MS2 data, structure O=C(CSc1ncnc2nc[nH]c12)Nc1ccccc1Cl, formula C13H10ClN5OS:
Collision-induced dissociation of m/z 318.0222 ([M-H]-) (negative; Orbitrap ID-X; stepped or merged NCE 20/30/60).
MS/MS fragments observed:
abundant (> 30 %): 119.0357,191.0025 | less abundant (5–30 %): 117.0200,126.0109,149.9998,151.0076,163.0076,244.0388,318.0216 | low abundance (≤ 5 %): 165.0233
